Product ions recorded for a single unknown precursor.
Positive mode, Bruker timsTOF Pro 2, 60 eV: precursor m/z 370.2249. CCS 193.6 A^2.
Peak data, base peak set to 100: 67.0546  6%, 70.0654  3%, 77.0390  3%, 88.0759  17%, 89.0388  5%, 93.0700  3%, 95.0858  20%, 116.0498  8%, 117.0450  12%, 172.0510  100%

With [M+H]+ as the ion type, we get M = 370.2249 - 1.0073 = 369.2176.
Elemental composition C20H27N5O2 (+3.1 ppm, RDBE 10), picked from 34 formulas within 10 ppm.
Explained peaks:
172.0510 C9H6N3O+, loss of C11H22N2O
95.0858 C7H11+, loss of C13H17N5O2
93.0700 C7H9+, loss of C13H19N5O2
88.0759 C4H10NO+, loss of C16H18N4O
67.0546 C5H7+, loss of C15H21N5O2
Possible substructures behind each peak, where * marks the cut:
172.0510 *C(=O)c1cnn(-c2ccccc2)n1
95.0858 *CC1(*)CCCCC1
93.0700 *CC1(*)CCCCC1
88.0759 *N1CCOCC1
We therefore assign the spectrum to O=C(NCC1(N2CCOCC2)CCCCC1)c1cnn(-c2ccccc2)n1, a compound of formula C20H27N5O2.
